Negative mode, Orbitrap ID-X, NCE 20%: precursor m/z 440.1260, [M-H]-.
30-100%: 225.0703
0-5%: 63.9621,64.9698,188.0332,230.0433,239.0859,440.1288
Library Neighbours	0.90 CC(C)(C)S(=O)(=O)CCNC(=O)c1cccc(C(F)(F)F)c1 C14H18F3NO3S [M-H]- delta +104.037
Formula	C20H22F3N3O3S
Fragments	225.0703 C10H13N2O2S-, 64.9698 HO2S-
Groups	amide; aniline nitrogen; sulfonamide; benzene ring; piperazine; trifluoromethyl
Smiles	C1CN(c2ccccc2)CCN1S(=O)(=O)CCNC(=O)c1ccccc1C(F)(F)F
